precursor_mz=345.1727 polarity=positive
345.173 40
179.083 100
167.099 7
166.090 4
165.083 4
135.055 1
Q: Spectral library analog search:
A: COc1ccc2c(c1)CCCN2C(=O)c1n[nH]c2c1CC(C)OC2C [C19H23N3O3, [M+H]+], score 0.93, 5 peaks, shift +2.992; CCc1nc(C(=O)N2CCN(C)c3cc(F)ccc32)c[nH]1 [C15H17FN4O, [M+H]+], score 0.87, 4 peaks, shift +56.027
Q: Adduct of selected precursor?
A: [M+H]+
Q: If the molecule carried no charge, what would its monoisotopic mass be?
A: 344.1649
Q: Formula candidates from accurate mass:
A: C18H21FN4O2 (+1.7 ppm), C17H26ClFN2O2 (-3.7 ppm), C13H21F5N4O (+5.4 ppm), C11H26F2N6S2 (+7.5 ppm); 54 CHNOPSFCl formulas within 10 ppm
Q: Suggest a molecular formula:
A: C18H21FN4O2
Q: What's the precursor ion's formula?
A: C18H22FN4O2+
Q: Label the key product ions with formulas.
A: 179.083 C9H11N2O2+; 167.099 C9H12FN2+; 166.090 C9H11FN2+; 165.083 C9H10FN2+
Q: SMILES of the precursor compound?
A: CC1Cc2c(C(=O)N3CCN(C)c4cc(F)ccc43)n[nH]c2C(C)O1
Q: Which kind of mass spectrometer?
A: Bruker timsTOF Pro 2
Q: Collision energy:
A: 20 eV
Q: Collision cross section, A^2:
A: 175.3
